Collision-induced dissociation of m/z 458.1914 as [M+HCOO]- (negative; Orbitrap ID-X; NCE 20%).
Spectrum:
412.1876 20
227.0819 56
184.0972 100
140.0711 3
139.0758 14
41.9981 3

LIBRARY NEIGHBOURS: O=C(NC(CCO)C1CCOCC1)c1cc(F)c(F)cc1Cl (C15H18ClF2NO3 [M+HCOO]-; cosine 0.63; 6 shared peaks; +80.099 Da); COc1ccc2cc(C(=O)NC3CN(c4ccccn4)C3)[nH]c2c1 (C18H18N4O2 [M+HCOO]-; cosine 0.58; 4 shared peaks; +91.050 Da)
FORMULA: C22H27N3O5
NEUTRAL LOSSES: CH2O2 (formic acid from the adduct) to 412.1876
SMILES: NC(=O)c1ccccc1Oc1ccc(NC(=O)NC(CCO)C2CCOCC2)cc1
